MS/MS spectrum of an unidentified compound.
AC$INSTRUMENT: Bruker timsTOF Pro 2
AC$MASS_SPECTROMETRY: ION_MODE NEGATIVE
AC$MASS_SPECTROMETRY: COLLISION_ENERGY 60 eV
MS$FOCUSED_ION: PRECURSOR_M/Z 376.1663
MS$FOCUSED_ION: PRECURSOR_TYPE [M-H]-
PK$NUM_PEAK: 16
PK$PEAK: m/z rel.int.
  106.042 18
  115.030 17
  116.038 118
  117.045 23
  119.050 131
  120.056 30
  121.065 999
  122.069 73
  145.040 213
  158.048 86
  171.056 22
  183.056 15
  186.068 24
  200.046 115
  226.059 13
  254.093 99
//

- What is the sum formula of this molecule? C22H23N3O3
- Identify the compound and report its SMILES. Cc1ccc(OC2CCN(C(=O)c3n[nH]c4ccccc4c3=O)CC2)cc1C
